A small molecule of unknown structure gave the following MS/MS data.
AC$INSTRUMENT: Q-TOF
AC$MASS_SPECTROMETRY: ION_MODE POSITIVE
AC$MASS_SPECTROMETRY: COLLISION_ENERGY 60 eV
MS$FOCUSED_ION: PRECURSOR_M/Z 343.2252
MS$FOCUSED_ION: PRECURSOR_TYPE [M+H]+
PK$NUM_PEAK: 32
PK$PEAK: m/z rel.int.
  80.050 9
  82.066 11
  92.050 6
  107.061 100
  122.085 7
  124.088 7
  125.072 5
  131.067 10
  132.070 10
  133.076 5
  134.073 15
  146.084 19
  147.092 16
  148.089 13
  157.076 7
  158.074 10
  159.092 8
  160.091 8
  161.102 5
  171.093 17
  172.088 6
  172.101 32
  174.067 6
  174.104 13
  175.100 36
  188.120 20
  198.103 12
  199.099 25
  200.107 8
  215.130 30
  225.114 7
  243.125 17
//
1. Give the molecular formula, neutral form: C18H26N6O
2. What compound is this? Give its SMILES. Cc1cc(C)nc(-n2cc(C(=O)N3CCCNCC3)c(C(C)C)n2)n1
